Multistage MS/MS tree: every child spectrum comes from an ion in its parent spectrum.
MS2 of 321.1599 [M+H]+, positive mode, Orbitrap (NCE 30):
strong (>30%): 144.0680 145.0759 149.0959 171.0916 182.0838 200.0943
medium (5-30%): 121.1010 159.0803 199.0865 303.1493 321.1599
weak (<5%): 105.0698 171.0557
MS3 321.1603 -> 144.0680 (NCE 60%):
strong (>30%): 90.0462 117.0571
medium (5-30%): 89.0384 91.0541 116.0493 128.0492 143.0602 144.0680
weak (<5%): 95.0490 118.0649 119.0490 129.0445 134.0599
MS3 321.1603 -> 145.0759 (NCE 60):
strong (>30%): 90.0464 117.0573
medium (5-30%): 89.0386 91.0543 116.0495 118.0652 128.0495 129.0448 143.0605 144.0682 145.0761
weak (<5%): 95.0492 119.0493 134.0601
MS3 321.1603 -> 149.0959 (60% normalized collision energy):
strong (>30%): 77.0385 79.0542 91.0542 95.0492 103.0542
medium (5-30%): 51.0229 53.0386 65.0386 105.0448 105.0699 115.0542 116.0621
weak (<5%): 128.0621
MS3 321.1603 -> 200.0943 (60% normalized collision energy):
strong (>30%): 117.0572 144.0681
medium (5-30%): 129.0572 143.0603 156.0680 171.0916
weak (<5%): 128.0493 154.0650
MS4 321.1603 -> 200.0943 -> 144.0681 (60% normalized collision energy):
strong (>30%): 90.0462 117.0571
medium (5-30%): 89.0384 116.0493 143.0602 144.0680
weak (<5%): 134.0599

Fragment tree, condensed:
C20H21N2O2+ -(C11H13O2)-> C9H8N2+
C20H21N2O2+ -(C11H12O2)-> C9H9N2+
C20H21N2O2+ -(C10H8N2O)-> C10H13O+
C20H21N2O2+ -(C8H9O)-> C12H12N2O+ -(C3H4O)-> C9H8N2+
Question: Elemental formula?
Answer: C20H20N2O2
Question: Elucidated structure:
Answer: Cc1ccc(OC(C)C(=O)Nc2cccc3cccnc23)c(C)c1
